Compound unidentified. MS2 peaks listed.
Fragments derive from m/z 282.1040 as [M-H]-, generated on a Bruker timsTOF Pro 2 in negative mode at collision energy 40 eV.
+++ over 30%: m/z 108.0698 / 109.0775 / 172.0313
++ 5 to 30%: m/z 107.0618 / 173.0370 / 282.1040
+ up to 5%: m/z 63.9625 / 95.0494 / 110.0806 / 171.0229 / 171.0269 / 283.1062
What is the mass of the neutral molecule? 283.1103. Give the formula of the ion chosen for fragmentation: C11H16N5O2S-. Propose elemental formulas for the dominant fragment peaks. 109.0775 C6H9N2-; 108.0698 C6H8N2-; 107.0618 C6H7N2-. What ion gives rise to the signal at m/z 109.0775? C6H9N2-. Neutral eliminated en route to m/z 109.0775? C5H7N3O2S. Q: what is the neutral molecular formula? C11H17N5O2S. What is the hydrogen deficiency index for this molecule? 6. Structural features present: aniline nitrogen; sulfonamide; pyrazole. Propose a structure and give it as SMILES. Cc1cc(NS(=O)(=O)c2c(C)nn(C)c2C)n(C)n1.
